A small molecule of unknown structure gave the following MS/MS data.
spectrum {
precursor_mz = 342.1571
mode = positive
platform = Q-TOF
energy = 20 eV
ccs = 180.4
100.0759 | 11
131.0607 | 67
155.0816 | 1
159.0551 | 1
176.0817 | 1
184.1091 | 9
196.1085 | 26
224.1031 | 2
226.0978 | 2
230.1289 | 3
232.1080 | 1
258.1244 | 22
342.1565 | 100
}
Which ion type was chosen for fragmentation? [M+H]+. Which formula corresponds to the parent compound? C17H19N5O3. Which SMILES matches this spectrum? COC1CC(c2nc(C)no2)N(C(=O)Cn2ncc3ccccc32)C1.
